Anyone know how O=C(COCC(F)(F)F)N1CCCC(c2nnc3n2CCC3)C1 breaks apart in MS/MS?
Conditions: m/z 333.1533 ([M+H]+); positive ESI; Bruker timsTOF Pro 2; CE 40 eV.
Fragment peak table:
176.1189 999
333.1534 721
233.1401 583
189.0776 317
315.1429 284
136.0878 170
162.1031 143
164.1187 121
193.1453 118
190.0904 112
148.0877 96
150.1030 81
Collision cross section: 167.5
